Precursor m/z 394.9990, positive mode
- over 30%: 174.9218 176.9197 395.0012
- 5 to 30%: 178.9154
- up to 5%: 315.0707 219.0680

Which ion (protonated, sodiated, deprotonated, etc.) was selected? [M+H]+
Molecular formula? C15H15BrN4S2
Proposed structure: Brc1ccc(CN2CCN(c3ncnc4sccc34)CC2)s1
Instrument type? Bruker timsTOF Pro 2
Collision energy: 20 eV
Collision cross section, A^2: 182.4
